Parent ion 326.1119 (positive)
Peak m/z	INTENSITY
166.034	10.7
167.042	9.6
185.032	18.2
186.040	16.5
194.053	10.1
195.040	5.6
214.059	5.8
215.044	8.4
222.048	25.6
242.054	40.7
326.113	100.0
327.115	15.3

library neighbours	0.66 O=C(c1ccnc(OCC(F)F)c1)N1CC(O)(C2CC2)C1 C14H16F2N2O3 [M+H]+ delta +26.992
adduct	[M+H]+
neutral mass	325.1038
candidate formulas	C16H18F2NO2P (+0.9 ppm), C15H14F3N3O2 (+2.5 ppm), C9H19N5O6S (-3.0 ppm), C7H19ClF3N7S (-5.2 ppm); 60 CHNOPSFCl formulas within 10 ppm
formula	C15H14F3N3O2
fragments	242.054 C10H7F3N3O+; 215.044 C9H6F3N2O+; 214.059 C9H7F3N3+; 194.053 C9H6F2N3+; 186.040 C8H5F3N2+; 185.032 C8H4F3N2+; 167.042 C8H5F2N2+; 166.034 C8H4F2N2+
smiles	O=C(c1ccc2nc(C(F)(F)F)cn2c1)N1CC2(CCCO2)C1
instrument	Bruker timsTOF Pro 2
collision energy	20/40/60 eV combined
ccs	177.7
